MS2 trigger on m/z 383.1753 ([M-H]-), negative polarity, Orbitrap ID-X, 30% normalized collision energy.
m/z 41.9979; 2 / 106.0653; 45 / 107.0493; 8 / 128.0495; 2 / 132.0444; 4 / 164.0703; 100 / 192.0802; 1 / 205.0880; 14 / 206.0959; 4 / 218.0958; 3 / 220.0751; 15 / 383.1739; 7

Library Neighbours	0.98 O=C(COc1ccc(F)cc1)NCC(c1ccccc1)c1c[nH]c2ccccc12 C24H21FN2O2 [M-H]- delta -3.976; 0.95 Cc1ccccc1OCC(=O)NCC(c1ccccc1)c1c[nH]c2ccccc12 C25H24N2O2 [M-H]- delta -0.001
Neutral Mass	384.1838
Formula	C25H24N2O2
Fragments	206.0959 C15H12N-; 205.0880 C15H11N-; 164.0703 C9H10NO2-; 132.0444 C8H6NO-; 107.0493 C7H7O-; 106.0653 C7H8N-
Groups	amide, benzene ring, indole
Smiles	c1[nH]c2ccccc2c1C(CNC(=O)COc1ccc(C)cc1)c1ccccc1
